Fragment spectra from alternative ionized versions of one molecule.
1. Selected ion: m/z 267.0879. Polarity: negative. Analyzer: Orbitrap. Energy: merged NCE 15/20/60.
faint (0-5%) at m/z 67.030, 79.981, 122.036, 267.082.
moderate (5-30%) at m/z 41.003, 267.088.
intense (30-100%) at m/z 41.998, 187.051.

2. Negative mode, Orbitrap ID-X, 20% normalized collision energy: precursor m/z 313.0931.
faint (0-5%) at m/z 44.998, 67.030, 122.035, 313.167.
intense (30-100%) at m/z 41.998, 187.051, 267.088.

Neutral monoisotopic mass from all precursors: 268.0952 from 267.0879 as [M-H]-; 268.0949 from 313.0931 as [M+HCOO]-.
Provide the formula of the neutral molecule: C14H12N4O2
Fragment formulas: from the [M+HCOO]- precursor, 267.088 C14H11N4O2-; 187.051 C10H7N2O2-; 122.035 C5H4N3O-; 41.998 CNO-
Propose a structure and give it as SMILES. O=C(NCc1cnc[nH]1)c1cc(-c2ccccc2)no1
